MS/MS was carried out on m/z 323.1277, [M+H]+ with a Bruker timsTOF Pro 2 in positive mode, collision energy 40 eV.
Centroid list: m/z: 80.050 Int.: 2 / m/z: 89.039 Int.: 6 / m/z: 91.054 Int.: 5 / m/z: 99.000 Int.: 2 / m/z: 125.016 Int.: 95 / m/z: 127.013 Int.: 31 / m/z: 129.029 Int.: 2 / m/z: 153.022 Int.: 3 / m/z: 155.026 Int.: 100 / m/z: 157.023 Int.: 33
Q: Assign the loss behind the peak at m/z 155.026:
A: C7H12N4O
Q: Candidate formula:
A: C15H19ClN4O2
Q: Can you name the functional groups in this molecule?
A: methoxy; tertiary amine; benzene ring; pyrrolidine; aryl chloride
Q: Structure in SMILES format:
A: COc1cc(Cl)ccc1CN1CC(OC)C(c2c[nH]nn2)C1
